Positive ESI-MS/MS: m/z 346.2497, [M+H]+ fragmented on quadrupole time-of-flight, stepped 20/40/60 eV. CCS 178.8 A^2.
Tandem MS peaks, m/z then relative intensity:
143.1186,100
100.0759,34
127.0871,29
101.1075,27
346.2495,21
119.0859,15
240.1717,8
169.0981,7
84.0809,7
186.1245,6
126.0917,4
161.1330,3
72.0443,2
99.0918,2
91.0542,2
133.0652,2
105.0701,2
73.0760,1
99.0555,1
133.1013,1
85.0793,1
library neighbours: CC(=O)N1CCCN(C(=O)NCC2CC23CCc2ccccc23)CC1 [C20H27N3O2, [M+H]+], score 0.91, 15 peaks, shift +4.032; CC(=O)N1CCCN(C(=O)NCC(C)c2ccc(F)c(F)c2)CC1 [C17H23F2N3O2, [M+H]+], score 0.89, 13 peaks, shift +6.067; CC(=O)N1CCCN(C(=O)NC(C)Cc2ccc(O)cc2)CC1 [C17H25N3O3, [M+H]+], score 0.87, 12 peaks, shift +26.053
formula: C20H31N3O2
smiles: CC(=O)N1CCCN(C(=O)NCC(C)(C)c2ccc(C)cc2C)CC1
